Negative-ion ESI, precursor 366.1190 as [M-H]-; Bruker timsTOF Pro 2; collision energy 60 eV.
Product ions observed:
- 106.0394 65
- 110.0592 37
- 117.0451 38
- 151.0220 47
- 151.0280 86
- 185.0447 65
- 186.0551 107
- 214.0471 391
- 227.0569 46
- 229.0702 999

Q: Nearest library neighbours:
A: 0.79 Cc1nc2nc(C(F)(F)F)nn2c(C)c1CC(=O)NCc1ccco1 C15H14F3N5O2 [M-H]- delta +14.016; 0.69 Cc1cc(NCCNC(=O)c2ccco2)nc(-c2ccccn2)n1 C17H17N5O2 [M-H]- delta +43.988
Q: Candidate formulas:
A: C16H16F3N5O2 (+1.8 ppm), C20H24Cl2FN (-1.9 ppm), C8H21ClF3N9S (-5.0 ppm), C21H16F3N3 (-9.1 ppm); 90 CHNOPSFCl formulas within 10 ppm
Q: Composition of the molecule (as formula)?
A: C16H16F3N5O2
Q: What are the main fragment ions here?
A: 229.0702 C9H8F3N4-; 110.0592 C6H8NO-
Q: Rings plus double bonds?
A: 10
Q: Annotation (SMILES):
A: Cc1nc2nc(C(F)(F)F)nn2c(C)c1CC(=O)N(C)Cc1ccco1
